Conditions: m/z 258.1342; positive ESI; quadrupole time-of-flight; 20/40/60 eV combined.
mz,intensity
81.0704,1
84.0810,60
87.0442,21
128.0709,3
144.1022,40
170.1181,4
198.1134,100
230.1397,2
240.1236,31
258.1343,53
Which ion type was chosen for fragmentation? [M+H]+. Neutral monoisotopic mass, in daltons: 257.1263. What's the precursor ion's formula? C12H20NO5+. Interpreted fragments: 198.1134 C10H16NO3+; 144.1022 C7H14NO2+; 84.0810 C5H10N+. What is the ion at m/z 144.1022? C7H14NO2+. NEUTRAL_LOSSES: C2H4O2 (acetic acid) to 198.1134. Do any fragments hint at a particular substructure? 84.0810 = tetrahydropyridinium (piperidine type). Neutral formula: C12H19NO5. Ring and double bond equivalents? 4. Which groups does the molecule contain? carboxylic acid, amide, piperidine. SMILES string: O=C(O)CC1CCCCN1C(=O)C1COCCO1.
